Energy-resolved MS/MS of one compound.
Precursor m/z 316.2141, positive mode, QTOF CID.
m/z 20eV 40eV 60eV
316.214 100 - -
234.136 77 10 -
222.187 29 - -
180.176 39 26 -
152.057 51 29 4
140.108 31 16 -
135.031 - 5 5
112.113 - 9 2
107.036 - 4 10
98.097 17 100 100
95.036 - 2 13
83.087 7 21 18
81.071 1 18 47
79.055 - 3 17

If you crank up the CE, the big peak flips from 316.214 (C17H26N5O+) to 98.097 (C6H12N+).
- In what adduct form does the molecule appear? [M+H]+
- What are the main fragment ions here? 234.136 C11H16N5O+; 222.187 C14H24NO+; 180.176 C12H22N+; 152.057 C5H6N5O+; 140.108 C8H14NO+; 98.097 C6H12N+; 95.036 C3H3N4+; 83.087 C6H11+
- Which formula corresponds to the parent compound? C17H25N5O
- Top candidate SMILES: N#Cc1ncn(CC(=O)N(C2CCCCC2)C2CCCCC2)n1
